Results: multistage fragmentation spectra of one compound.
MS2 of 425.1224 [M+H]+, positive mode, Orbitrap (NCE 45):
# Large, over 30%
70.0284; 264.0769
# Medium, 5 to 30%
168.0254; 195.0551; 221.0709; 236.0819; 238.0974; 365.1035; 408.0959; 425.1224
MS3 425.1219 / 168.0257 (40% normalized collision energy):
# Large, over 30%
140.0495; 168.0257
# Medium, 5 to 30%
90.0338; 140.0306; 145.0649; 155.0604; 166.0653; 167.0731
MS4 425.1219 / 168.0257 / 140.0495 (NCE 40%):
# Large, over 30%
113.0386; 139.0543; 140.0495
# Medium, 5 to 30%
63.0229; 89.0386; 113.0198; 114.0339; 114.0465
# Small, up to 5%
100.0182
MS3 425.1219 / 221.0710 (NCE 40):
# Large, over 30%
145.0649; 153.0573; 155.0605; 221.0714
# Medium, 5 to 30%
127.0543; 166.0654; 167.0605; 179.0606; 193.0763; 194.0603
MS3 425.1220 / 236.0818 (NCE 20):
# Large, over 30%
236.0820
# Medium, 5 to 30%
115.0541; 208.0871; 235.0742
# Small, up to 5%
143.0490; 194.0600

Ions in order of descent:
C22H16F3N4O2+, minus C14H12FN3O gives C8H4F2NO+
C22H16F3N4O2+, minus C8H7F3N2O gives C14H9N2O+
C22H16F3N4O2+, minus C8H6F3NO gives C14H10N3O+
Q: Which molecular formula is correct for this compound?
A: C22H15F3N4O2
Q: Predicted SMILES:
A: Nc1nccc(Oc2ccc3c(C(=O)Nc4cccc(C(F)(F)F)c4)cccc3c2)n1
